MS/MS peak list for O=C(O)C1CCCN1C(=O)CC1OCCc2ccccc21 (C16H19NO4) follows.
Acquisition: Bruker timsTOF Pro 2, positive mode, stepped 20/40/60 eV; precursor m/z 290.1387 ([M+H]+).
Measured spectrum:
strong (>30%): 133.066
medium (5-30%): 77.039 79.055 103.055 105.070 116.071 290.140
weak (<5%): 91.055 115.054
CCS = 162.2
